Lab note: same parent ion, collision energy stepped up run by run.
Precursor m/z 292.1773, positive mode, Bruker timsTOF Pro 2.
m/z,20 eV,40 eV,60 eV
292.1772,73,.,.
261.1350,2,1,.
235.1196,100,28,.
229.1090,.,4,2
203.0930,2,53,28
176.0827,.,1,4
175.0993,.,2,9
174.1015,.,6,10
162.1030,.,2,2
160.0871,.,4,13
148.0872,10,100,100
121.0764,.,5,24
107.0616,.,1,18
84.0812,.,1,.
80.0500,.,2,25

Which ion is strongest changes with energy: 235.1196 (C11H15N4O2+) at the low end, 148.0872 (C8H10N3+) at the high end.
What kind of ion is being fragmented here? [M+H]+. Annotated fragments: 235.1196 C11H15N4O2+; 203.0930 C10H11N4O+; 160.0871 C9H10N3+; 148.0872 C8H10N3+; 121.0764 C7H9N2+; 107.0616 C6H7N2+; 80.0500 C5H6N+. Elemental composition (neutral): C14H21N5O2. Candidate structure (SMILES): COC(=O)N1CCc2nc(N3CCN(C)CC3)ncc2C1.
